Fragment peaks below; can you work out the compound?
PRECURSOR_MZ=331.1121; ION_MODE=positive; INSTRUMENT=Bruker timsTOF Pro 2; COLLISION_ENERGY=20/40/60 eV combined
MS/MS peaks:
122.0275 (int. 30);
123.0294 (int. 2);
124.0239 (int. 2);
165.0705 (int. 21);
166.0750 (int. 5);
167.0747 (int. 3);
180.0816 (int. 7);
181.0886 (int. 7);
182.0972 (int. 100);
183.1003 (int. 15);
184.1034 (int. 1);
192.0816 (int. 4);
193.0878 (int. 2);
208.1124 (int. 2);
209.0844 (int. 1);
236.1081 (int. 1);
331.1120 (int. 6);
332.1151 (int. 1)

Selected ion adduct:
[M+H]+
Provide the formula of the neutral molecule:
C17H18N2O3S
What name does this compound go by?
N-(9H-fluoren-2-yl)-2-methanesulfonamidopropanamide
Structure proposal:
CC(NS(C)(=O)=O)C(=O)Nc1ccc2c(c1)Cc1ccccc1-2
